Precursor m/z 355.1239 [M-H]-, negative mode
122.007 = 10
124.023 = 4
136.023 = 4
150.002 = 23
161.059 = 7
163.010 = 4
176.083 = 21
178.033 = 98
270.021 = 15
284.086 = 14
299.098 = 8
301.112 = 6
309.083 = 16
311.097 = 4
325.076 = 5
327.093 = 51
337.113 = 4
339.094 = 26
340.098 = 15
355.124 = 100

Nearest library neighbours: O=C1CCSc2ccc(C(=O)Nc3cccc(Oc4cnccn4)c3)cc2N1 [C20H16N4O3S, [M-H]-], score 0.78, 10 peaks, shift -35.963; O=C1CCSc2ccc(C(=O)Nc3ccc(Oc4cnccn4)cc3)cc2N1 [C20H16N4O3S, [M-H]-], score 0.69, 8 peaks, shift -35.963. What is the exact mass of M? 356.1307. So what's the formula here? C18H20N4O2S. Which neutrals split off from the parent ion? C2H4 (ethylene) to 327.093. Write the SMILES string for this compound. c1nc(C(C)(C)C)ncc1NC(=O)c1ccc2c(c1)NC(=O)CCS2. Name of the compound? N-(2-tert-butylpyrimidin-5-yl)-4-oxo-2,3,4,5-tetrahydro-1,5-benzothiazepine-7-carboxamide. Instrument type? Bruker timsTOF Pro 2. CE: 40 eV. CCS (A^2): 196.9.
